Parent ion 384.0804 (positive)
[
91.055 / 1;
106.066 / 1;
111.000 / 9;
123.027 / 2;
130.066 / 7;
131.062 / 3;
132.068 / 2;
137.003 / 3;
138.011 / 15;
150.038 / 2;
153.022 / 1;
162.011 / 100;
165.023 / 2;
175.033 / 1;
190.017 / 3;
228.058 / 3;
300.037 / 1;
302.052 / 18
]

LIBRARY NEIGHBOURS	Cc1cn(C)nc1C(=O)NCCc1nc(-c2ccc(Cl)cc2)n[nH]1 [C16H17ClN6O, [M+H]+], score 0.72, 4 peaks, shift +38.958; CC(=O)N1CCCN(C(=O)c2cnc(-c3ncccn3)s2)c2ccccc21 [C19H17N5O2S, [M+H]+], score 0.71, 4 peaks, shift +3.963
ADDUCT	[M+H]+
FORMULA	C17H14ClN7S
GROUPS	thioether, benzene ring, aryl chloride
SMILES	Cc1ccc(-n2c(SCc3nnn[nH]3)nnc2-c2cccc(Cl)c2)cc1
INSTRUMENT	Bruker timsTOF Pro 2
COLLISION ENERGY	40 eV
CCS	191.2
